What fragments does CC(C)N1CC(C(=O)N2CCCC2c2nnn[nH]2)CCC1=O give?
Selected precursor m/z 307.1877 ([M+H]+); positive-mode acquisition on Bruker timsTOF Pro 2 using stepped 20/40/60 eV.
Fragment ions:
dominant, above 30% of base peak | 70.0662 [C4H8N+] / 98.0606 [C5H8NO+] / 168.1027 [C9H14NO2+] / 236.1151 [C10H14N5O2+] / 237.1606 [C13H21N2O2+] / 307.1883 [C14H23N6O2+]
intermediate, 5-30% | 72.0816 [C4H10N+] / 140.1078 [C8H14NO+]
minor, below 5% | 108.0450 [C6H6NO+] / 126.0559 [C6H8NO2+] / 166.0869 [C9H12NO2+] / 265.1415 [C11H17N6O2+]
Collision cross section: 170.4
